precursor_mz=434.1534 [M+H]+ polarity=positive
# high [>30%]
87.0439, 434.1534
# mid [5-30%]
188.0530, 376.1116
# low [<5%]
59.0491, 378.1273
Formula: C24H23N3O3S
Fragments: 376.1116 C21H18N3O2S+, 188.0530 C11H10NS+, 87.0439 C4H7O2+
Groups: benzene ring; thiazole
Smiles: c1sc(Cn2nc(CC3OCCCO3)c3ccccc3c2=O)nc1-c1ccc(C)cc1
Name: PHT-7.3
Instrument: Orbitrap ID-X
Collision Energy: NCE 20%
